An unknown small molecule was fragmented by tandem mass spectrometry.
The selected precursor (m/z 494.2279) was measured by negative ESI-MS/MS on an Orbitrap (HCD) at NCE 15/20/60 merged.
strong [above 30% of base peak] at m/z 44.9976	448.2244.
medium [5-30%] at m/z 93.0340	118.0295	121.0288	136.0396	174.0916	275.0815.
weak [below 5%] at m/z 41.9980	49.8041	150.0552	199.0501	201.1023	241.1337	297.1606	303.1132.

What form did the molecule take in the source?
[M+HCOO]-
Neutral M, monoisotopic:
449.2315
What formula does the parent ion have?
C27H32N3O6-
Which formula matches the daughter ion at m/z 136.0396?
C7H6NO2-
Proposed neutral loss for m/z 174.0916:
C16H20N2O5
Class-specific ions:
41.9980 = cyanate
Based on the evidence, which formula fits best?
C26H31N3O4
Putative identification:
N-[2-(2-METHOXYBENZOYL)-3-(PIPERIDINE-1-CARBONYL)-1,2,3,4-TETRAHYDROISOQUINOLIN-7-YL]PROPANAMIDE
Compound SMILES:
CCC(=O)Nc1ccc2c(c1)CN(C(=O)c1ccccc1OC)C(C(=O)N1CCCCC1)C2
